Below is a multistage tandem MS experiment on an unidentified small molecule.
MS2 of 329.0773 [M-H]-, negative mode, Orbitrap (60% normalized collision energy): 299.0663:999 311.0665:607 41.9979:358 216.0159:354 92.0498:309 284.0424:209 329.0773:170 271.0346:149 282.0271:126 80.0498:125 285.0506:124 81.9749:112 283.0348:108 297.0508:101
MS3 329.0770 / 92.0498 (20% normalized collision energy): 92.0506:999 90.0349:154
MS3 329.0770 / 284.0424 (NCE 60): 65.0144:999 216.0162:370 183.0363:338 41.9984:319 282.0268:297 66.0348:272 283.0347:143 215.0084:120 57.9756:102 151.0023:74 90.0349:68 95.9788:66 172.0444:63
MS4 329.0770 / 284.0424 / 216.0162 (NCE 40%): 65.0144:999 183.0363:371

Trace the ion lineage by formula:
C17H14FN2O2S-, minus C2H5O gives C15H9FN2OS-, minus C4H4O gives C11H5FN2S-
{"formula": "C17H15FN2O2S", "smiles": "O=c1[nH]c(C2CCOCC2)nc2cc(-c3ccc(F)cc3)sc12"}
